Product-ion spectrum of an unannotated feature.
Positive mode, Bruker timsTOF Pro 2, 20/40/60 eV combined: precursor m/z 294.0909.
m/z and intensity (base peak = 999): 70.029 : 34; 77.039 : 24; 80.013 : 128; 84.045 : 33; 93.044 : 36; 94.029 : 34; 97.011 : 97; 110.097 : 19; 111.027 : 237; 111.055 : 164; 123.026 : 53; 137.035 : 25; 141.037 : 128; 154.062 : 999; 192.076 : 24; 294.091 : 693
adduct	[M+H]+
neutral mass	293.0834
precursor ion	C13H16N3O3S+
formula	C13H15N3O3S
rdbe	8
groups	amide; alcohol; thiophene
smiles	Cn1nc(C(=O)NC(CCO)c2cccs2)ccc1=O
